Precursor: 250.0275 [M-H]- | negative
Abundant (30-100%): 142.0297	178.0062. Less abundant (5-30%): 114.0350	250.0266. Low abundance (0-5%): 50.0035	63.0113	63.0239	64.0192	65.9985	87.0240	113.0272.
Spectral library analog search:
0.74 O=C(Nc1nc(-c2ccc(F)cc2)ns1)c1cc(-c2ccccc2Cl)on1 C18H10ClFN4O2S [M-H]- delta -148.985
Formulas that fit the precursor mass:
C12H10ClNO3 (-0.6 ppm), C7H7F2N3O5 (-2.4 ppm), C6H13F3NO2PS (-3.6 ppm), C13H5F4N (-4.1 ppm), C7H13ClF3NOS (-4.3 ppm); 14 CHNOPSFCl formulas within 5 ppm
Formula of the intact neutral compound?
C12H10ClNO3
Formula, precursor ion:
C12H9ClNO3-
What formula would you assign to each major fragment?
178.0062 C9H5ClNO-; 142.0297 C9H4NO-; 114.0350 C8H4N-
Anyone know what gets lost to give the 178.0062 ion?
C3H4O2
Which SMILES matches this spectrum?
C(=O)c1c(C(=O)OCC)[nH]c2ccc(Cl)cc12
Which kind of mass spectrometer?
Orbitrap ID-X, MSn scans merged into one pseudo-MS2
Collision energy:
NCE 20/40/45/60 merged
